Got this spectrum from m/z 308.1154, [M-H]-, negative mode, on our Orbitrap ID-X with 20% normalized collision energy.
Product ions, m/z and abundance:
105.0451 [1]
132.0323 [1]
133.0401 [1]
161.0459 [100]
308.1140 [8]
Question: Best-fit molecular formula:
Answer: C16H15N5O2
Question: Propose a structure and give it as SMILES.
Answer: c1ccccc1CCNC(=O)Nc1ccc2[nH]nnc(=O)c2c1
